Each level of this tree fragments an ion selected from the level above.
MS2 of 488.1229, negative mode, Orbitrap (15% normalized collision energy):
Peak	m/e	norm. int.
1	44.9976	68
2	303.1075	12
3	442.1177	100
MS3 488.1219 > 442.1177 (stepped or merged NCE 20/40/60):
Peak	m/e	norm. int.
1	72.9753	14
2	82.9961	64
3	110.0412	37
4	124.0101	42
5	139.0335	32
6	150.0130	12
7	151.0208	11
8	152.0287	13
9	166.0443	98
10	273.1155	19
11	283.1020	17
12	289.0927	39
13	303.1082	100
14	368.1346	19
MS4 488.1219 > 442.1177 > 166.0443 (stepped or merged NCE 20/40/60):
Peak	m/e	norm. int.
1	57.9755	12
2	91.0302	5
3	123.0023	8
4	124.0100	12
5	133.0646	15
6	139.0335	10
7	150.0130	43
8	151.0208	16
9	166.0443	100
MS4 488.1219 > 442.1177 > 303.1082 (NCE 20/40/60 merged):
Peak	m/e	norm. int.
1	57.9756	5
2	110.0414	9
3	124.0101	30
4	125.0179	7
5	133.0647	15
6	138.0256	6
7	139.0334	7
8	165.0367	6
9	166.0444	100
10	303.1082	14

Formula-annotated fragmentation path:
C22H23FN5O3S2- -(CH2O2)-> C21H21FN5OS2- -(C14H13FN2OS)-> C7H8N3S-
C22H23FN5O3S2- -(CH2O2)-> C21H21FN5OS2- -(C6H5NOS)-> C15H16FN4S-
- Give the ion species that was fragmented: [M+HCOO]-
- What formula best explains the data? C21H22FN5OS2
- Top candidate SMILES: O=C(CSc1cc(N2CCN(c3ccccc3F)CC2)ncn1)NCc1cccs1
